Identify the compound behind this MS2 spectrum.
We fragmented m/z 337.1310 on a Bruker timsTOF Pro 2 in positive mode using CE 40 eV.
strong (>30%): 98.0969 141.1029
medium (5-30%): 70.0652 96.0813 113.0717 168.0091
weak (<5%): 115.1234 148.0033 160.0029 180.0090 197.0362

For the [M+H]+ case the neutral comes to 337.1310 - 1.0073 = 336.1237 Da.
Accurate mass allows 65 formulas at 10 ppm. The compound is C13H19F3N4OS (+1.7 ppm, 5 rings plus double bonds).
Product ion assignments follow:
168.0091 C5H5F3NS+, loss of C8H15N3O
141.1029 C7H13N2O+, loss of C6H7F3N2S
98.0969 C6H12N+, loss of C7H8F3N3OS
96.0813 C6H10N+, loss of C7H10F3N3OS
70.0652 C4H8N+, loss of C9H12F3N3OS
Each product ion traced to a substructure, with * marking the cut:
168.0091 *Cc1nc(C(F)(F)F)cs1
141.1029 *C(=O)NC1CCN(C)CC1
98.0969 *C1CCN(C)CC1
96.0813 *C1CCN(C)CC1
Conclusion: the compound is CN1CCC(NC(=O)NCCc2nc(C(F)(F)F)cs2)CC1, formula C13H19F3N4OS.
